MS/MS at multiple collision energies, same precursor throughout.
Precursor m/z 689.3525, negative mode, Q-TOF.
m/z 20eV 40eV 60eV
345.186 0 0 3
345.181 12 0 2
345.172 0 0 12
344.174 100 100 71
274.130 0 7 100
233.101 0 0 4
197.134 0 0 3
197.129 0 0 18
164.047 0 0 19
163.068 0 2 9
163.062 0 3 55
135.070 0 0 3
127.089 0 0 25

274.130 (C13H16N5O2-) becomes the base peak at high energy, while 344.174 (C17H22N5O3-) holds that role at low energy.
Give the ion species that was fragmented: [2M-H]-. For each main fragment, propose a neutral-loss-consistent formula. 344.174 C17H22N5O3-, 274.130 C13H16N5O2-, 197.129 C10H17N2O2-, 127.089 C6H11N2O-. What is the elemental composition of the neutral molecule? C17H23N5O3. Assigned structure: CCCC(=O)N1CCCCC1C(=O)NCc1nc(-c2ccco2)n[nH]1.
